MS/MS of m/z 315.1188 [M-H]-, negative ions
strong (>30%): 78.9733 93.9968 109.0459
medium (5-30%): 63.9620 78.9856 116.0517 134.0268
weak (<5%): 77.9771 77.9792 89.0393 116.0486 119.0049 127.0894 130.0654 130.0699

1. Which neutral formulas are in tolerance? C14H21FN2O3S (+1.2 ppm), C13H23ClF2O4 (+2.5 ppm), C13H20N2O7 (-3.1 ppm), C9H22ClFN6OS (+3.9 ppm), C8H22FN6O2PS (+4.5 ppm); 52 CHNOPSFCl formulas within 10 ppm
2. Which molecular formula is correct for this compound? C14H21FN2O3S
3. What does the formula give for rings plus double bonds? 5
4. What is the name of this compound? N-[1-(2-fluorophenyl)propan-2-yl]-2-methanesulfonamido-2-methylpropanamide
5. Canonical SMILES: CC(Cc1ccccc1F)NC(=O)C(C)(C)NS(C)(=O)=O
6. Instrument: Bruker timsTOF Pro 2
7. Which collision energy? 60 eV
8. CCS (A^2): 170.5
